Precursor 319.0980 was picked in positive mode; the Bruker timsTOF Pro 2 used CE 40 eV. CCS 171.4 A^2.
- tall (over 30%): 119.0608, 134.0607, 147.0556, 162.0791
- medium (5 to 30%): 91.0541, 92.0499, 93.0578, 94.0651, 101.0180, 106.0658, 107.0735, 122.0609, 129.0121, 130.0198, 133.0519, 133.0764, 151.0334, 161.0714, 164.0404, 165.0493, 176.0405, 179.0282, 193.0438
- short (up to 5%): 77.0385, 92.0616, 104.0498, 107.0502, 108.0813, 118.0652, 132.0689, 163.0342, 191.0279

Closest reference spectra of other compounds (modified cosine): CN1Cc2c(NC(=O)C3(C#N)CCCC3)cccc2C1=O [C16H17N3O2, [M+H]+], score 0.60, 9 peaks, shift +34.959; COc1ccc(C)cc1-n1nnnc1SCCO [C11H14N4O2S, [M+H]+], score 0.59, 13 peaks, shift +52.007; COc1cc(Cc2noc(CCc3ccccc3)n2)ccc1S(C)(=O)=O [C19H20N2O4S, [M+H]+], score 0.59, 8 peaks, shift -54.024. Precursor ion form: [M+H]+. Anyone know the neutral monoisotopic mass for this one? 318.0899. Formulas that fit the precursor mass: C13H14N6O2S (+2.6 ppm), C20H14O4 (+4.8 ppm), C15H23ClOS2 (+8.9 ppm), C13H16F6S (+9.5 ppm); 74 CHNOPSFCl formulas within 10 ppm. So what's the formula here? C13H14N6O2S. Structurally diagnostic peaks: 77.0385 = phenyl. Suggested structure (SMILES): COc1ccc(C)cc1-n1nnnc1SCc1nnc(C)o1. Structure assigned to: 1-(2-methoxy-5-methylphenyl)-5-{[(5-methyl-1,3,4-oxadiazol-2-yl)methyl]sulfanyl}-1H-1,2,3,4-tetrazole.
